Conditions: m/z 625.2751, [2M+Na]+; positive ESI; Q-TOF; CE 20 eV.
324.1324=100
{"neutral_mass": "301.1426", "formula": "C16H19N3O3", "rdbe": "9"}
